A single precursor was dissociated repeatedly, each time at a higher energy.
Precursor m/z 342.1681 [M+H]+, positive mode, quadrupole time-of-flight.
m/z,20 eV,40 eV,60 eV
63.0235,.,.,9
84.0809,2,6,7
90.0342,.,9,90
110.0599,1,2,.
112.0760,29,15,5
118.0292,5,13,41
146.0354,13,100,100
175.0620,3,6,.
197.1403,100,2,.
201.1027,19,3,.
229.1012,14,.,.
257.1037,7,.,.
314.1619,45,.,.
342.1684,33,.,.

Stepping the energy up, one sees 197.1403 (C9H17N4O+) lose its lead to 146.0354 (C7H4N3O+).
Question: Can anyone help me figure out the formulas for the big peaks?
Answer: 197.1403 C9H17N4O+, 146.0354 C7H4N3O+, 118.0292 C7H4NO+, 112.0760 C6H10NO+, 90.0342 C6H4N+
Question: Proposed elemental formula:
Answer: C16H19N7O2
Question: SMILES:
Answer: CN(C)c1noc(C2CCN(C(=O)c3cccc4nn[nH]c34)CC2)n1
